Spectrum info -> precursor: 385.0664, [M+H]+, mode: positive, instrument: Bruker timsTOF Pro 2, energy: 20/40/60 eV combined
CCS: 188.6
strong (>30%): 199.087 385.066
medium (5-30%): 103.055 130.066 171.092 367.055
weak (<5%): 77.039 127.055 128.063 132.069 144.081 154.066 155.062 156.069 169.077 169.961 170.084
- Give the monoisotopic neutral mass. 384.0586
- Interpret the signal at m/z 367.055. C18H16BrN4+
- Neutral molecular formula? C18H17BrN4O
- Substructure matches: amide, benzene ring, pyridine, pyrazole, aryl bromide
- Structure, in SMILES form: Cc1cnc(NC(=O)c2ccc(-n3nc(C)cc3C)cc2)c(Br)c1
